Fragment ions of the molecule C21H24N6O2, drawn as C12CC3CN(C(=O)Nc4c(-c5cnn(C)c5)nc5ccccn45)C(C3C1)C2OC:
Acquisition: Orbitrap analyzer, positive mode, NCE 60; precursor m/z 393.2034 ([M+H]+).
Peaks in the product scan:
96.044 7
105.070 6 C8H9+
185.082 22 C10H9N4+
197.082 6 C11H9N4+
199.061 8
212.093 6 C11H10N5+
225.064 8
240.088 100 C12H10N5O+
